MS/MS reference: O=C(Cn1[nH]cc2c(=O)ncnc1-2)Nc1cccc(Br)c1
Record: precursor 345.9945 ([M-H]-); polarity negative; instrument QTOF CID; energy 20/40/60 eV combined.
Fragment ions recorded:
intense, >30%	345.995,147.031
moderate, 5-30%	175.026,174.018,120.021,78.919,149.047
faint, <5%	132.020
